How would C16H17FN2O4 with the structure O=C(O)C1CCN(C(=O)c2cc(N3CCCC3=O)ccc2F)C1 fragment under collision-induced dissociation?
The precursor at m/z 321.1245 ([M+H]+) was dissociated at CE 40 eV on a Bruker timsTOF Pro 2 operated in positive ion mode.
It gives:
HIGH: 178.0672 [C10H9FNO+] 206.0622 [C11H9FNO2+]
MID: 150.0358 [C8H5FNO+]
CCS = 171.1
